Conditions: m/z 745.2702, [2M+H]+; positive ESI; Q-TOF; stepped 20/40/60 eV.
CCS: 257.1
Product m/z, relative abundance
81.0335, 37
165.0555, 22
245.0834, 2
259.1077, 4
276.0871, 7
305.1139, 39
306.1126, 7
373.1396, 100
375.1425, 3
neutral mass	372.1321
formula	C19H20N2O6
fragments	373.1396 C19H21N2O6+, 305.1139 C15H17N2O5+, 276.0871 C14H14NO5+, 259.1077 C14H15N2O3+, 165.0555 C9H9O3+, 81.0335 C5H5O+
groups	carboxylic acid; amide; lactam; benzene ring; furan
smiles	o1cccc1CN1CC(C(=O)NCc2cccc(OCC(=O)O)c2)CC1=O
